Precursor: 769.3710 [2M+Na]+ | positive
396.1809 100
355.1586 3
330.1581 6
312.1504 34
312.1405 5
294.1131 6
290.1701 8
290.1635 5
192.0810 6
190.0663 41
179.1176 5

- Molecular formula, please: C19H24FN5O2
- What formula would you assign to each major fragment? 396.1809 C19H24FN5NaO2+, 294.1131 C14H14FN5Na+, 190.0663 C11H9FNO+, 179.1176 C10H15N2O+
- Anyone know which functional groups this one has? amide, tertiary amine, aniline nitrogen, benzene ring, piperazine, pyrrolidine, aryl fluoride
- Inferred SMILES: Cc1noc(CN2CCN(C(=O)C3CCN(c4ccccc4F)C3)CC2)n1
- MS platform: Bruker timsTOF Pro 2
- Collision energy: 60 eV
- Collision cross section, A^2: 261.6
